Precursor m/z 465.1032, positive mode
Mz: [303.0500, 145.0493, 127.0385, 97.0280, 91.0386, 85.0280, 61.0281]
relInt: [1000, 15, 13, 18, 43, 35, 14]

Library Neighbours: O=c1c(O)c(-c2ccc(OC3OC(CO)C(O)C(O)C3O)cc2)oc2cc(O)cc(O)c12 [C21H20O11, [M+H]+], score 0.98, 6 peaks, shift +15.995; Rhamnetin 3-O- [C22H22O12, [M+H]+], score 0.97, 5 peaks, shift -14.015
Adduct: [M+H]+
Formula: C21H20O12
Fragments: 303.0500 C15H11O7+; 91.0386 C3H7O3+; 85.0280 C4H5O2+
Np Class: Shikimates and Phenylpropanoids > Flavonoids
Smiles: O=c1c(OC2OC(CO)C(O)C(O)C2O)c(-c2ccc(O)c(O)c2)oc2cc(O)cc(O)c12
Instrument: Orbitrap ID-X
Collision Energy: NCE 20
